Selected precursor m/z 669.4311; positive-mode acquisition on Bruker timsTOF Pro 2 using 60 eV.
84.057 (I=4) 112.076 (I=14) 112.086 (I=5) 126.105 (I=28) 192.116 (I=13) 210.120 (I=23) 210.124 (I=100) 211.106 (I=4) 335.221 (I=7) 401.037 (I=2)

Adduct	[2M+H]+
Formula	C16H26N6O2
Precursor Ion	C32H53N12O4+
Fragments	210.124 C10H16N3O2+, 112.086 C5H10N3+, 112.076 C6H10NO+, 84.057 C3H6N3+
Groups	alcohol, tertiary amine, piperidine
Smiles	C(c1nnc(C)n1CCC)N1CCCC(O)(Cc2nc(C)no2)C1
